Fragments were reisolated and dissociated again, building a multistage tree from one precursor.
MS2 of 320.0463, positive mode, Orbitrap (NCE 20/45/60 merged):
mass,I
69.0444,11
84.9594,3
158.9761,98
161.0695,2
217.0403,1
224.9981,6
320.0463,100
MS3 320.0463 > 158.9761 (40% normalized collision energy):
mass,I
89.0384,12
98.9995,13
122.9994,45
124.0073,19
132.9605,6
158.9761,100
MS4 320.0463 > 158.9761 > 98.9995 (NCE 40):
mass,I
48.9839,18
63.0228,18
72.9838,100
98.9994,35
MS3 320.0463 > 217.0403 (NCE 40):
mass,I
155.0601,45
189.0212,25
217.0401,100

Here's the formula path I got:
C14H12Cl2N5+ -(C7H7N5)-> C7H5Cl2+ -(C2HCl)-> C5H4Cl+
C14H12Cl2N5+ -(C3H4ClN2)-> C11H8ClN3+
adduct	[M+H]+
formula	C14H11Cl2N5
smiles	Clc1ccc(CNc2cc(-n3ccnc3)ncn2)c(Cl)c1
name	N-[(2,4-dichlorophenyl)methyl]-6-(1H-imidazol-1-yl)pyrimidin-4-amine
